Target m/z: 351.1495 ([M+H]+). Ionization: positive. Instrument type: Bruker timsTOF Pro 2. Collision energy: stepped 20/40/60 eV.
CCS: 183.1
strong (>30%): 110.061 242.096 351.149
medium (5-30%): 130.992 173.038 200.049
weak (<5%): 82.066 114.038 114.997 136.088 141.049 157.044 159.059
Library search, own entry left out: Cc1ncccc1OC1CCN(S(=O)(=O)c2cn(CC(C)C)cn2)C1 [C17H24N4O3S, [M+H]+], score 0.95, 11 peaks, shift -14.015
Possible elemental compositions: C13H23FN4O4S (-0.5 ppm), C16H22N4O3S (+2.7 ppm), C18H20F2N2O3 (-5.6 ppm), C9H25ClFN6O3P (+6.8 ppm); 70 CHNOPSFCl formulas within 10 ppm
What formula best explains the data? C16H22N4O3S
Product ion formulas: 242.096 C10H16N3O2S+; 157.044 C6H9N2OS+; 130.992 C3H3N2O2S+; 114.997 C3H3N2OS+; 110.061 C6H8NO+
Candidate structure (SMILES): Cc1ncccc1OC1CCN(S(=O)(=O)c2cn(C(C)C)cn2)C1
